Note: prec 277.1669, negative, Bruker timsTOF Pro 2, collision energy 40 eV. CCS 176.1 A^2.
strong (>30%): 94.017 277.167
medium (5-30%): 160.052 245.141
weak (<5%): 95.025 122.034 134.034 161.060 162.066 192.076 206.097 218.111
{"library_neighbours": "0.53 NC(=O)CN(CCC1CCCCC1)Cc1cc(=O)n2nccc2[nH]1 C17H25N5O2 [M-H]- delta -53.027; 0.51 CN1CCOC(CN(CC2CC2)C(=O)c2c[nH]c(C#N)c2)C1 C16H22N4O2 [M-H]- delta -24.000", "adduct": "[M-H]-", "neutral_mass": "278.1743", "candidate_formulas": "C14H22N4O2 (-0.4 ppm), C14H30OS2 (+1.3 ppm), C11H23FN4O3 (-4.5 ppm), C12H21F3N4 (+8.4 ppm); 10 CHNOPSFCl formulas within 10 ppm", "formula": "C14H22N4O2", "precursor_ion": "C14H21N4O2-", "fragments": "245.141 C13H17N4O-; 162.066 C8H8N3O-; 160.052 C8H6N3O-; 94.017 C4H2N2O-", "rdbe": "6", "smiles": "[nH]1cc(C(=O)N2CC(OC)CC2CN2CCCC2)cn1", "name": "4-[(2S,4S)-4-methoxy-2-[(pyrrolidin-1-yl)methyl]pyrrolidine-1-carbonyl]-1H-pyrazole"}
